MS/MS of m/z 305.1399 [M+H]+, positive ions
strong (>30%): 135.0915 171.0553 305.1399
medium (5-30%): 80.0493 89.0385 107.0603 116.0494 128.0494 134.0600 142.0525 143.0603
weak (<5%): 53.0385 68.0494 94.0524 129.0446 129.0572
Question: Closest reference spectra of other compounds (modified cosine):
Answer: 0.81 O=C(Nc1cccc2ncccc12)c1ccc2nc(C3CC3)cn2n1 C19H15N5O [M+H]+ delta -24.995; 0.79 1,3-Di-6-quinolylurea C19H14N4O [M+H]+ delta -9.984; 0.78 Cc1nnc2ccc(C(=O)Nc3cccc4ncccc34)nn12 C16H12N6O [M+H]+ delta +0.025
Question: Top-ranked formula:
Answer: C18H16N4O
Question: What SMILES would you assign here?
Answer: O=C(Nc1cccc2ncccc12)c1ncnc2c1CCCC2
Question: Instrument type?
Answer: Orbitrap ID-X, MSn scans merged into one pseudo-MS2
Question: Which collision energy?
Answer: NCE 20/40/45/60 merged
